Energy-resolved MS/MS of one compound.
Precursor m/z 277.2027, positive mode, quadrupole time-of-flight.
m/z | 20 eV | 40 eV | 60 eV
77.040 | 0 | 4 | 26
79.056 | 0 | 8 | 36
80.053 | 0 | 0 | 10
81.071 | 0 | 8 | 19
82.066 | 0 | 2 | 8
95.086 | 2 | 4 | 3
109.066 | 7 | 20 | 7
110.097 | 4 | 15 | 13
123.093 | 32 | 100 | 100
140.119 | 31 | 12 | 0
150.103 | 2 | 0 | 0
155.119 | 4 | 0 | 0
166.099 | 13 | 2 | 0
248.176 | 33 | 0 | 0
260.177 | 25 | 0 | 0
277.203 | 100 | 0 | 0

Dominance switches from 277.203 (C15H25N4O+) to 123.093 (C7H11N2+) across the collision energy range.
ADDUCT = [M+H]+
FRAGMENTS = 260.177 C15H22N3O+, 248.176 C14H22N3O+, 166.099 C8H12N3O+, 140.119 C7H14N3+, 123.093 C7H11N2+, 110.097 C7H12N+, 109.066 C7H9O+, 81.071 C6H9+
FORMULA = C15H24N4O
SMILES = Cc1cc(CCNC(=O)C2NCC23CCCC3)nn1C
